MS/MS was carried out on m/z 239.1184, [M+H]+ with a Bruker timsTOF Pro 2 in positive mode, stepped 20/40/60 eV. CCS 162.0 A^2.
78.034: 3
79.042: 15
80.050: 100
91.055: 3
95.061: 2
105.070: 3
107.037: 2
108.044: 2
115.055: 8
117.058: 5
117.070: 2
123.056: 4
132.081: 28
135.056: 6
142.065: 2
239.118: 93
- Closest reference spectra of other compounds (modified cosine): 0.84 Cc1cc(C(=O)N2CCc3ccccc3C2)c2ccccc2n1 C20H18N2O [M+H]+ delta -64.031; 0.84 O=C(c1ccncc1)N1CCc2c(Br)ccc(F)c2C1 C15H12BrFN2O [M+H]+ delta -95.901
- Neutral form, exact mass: 238.1106
- Candidate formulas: C15H14N2O (+2.1 ppm), C12H15FN2O2 (-2.7 ppm), C14H19ClO (-5.5 ppm), C8H11FN8 (+8.6 ppm); 10 CHNOPSFCl formulas within 10 ppm
- Which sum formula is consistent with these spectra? C15H14N2O
- Proposed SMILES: O=C(c1ccncc1)N1CCc2ccccc2C1
